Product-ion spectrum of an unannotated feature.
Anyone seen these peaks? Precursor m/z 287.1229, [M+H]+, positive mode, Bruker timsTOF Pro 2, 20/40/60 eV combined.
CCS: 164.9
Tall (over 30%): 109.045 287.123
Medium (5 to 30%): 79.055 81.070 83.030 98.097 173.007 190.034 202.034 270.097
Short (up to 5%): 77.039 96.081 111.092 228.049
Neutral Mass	286.1151
Precursor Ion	C13H20FN2O2S+
Formula	C13H19FN2O2S
Smiles	Cc1c(F)cccc1S(=O)(=O)NC1CCCC1CN
